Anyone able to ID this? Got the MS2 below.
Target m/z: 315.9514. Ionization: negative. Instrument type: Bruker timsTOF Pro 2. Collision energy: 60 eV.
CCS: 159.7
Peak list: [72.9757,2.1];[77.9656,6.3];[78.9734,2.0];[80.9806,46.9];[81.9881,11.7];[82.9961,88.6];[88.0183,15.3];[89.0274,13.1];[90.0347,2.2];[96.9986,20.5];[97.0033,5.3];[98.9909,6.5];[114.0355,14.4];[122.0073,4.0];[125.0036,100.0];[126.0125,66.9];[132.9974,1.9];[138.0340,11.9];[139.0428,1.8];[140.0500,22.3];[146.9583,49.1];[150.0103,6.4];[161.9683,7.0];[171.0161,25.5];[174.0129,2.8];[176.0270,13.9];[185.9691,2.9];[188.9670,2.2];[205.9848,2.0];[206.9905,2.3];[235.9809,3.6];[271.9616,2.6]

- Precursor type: [M-H]-
- Formula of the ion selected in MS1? C11H7ClNO4S2-
- Which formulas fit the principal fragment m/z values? 146.9583 C4H3O2S2-, 126.0125 C6H5ClN-, 82.9961 C4H3S-
- Going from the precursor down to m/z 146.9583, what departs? C7H4ClNO2
- Which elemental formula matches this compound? C11H8ClNO4S2
- SMILES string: O=S(=O)(Nc1cccc(Cl)c1C(=O)O)c1ccsc1
- Can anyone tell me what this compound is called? 2-chloro-6-(thiophene-3-sulfonamido)benzoic acid
